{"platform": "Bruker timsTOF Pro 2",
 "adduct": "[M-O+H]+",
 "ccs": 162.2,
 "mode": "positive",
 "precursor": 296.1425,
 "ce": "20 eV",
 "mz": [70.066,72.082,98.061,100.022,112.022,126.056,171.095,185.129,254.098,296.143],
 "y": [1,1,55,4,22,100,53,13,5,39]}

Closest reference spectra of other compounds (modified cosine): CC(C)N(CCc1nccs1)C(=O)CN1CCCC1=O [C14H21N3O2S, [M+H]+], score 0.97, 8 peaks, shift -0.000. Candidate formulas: C14H21N3O3S (-0.7 ppm), C16H22ClNO3 (+4.2 ppm), C12H20F3N3OS (+7.1 ppm); 35 CHNOPSFCl formulas within 10 ppm. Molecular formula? C16H22ClNO3. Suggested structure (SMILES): O=C(O)CC(O)CN1CCCCCC1c1ccc(Cl)cc1.
